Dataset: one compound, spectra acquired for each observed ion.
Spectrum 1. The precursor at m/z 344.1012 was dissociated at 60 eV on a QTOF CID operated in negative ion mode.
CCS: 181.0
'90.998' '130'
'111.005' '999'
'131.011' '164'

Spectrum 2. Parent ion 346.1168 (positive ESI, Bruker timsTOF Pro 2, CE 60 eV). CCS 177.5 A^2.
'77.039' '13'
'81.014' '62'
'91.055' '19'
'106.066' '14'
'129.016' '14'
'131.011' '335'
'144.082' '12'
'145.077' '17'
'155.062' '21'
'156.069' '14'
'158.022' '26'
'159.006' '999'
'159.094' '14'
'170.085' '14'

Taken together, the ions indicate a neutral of 345.1085 from 344.1012 as [M-H]-; 345.1095 from 346.1168 as [M+H]+.
1. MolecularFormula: C18H14F3N3O
2. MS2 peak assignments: from the [M-H]- precursor, 131.011 C6H2F3-, 111.005 C6HF2-, 90.998 C6F-
3. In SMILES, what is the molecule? n1(-c2ccc(C)cc2)nc(C)cc1NC(=O)c1c(F)cc(F)cc1F
